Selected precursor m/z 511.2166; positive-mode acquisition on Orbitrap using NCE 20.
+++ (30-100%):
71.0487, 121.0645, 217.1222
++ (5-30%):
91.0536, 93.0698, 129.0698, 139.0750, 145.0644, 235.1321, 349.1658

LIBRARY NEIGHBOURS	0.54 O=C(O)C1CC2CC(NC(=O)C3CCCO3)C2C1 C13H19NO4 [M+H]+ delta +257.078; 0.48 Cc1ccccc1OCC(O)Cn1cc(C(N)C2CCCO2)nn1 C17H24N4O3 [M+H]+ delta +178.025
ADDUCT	[M+H-H2O]+
NEUTRAL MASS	528.2207
CANDIDATE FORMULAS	C19H38Cl2F4N6S (+1.3 ppm), C25H36O12 (-1.5 ppm), C22H42ClN2O6PS (+1.7 ppm); 194 CHNOPSFCl formulas within 5 ppm
FORMULA	C25H36O12
FRAGMENTS	235.1321 C14H19O3+, 217.1222 C14H17O2+, 139.0750 C8H11O2+, 121.0645 C8H9O+, 71.0487 C4H7O+
SMILES	OCC=CC#CC#CC=CCCC(CCO)OC1OC(CO)C(O)C(O)C1OC1OCC(O)C(O)C1O
NAME	Coreoside b
